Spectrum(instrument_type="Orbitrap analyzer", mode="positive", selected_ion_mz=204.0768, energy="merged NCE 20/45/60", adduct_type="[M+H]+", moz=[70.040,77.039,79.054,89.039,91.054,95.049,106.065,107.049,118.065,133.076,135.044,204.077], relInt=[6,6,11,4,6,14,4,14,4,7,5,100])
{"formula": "C10H9N3O2", "smiles": "Cc1cc(C(=O)O)ccc1-n1cncn1", "name": "3-methyl-4-(1H-1,2,4-triazol-1-yl)benzoic acid"}
